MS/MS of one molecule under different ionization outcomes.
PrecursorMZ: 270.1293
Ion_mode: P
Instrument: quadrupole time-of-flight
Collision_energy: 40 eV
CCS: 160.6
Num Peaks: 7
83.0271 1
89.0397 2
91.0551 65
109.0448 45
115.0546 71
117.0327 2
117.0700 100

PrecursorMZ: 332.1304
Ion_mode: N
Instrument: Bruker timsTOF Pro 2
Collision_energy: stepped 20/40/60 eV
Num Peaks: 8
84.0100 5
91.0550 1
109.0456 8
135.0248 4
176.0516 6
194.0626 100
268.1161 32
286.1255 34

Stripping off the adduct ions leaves 287.1326 from 270.1293 as [M+H-H2O]+, 287.1322 from 332.1304 as [M+HCOO]-.
1. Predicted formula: C17H18FNO2
2. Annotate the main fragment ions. from the [M+H-H2O]+ precursor, 117.0700 C9H9+, 115.0546 C9H7+, 109.0448 C7H6F+
3. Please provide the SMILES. O=C(Cc1ccc(F)cc1)NCC(O)Cc1ccccc1
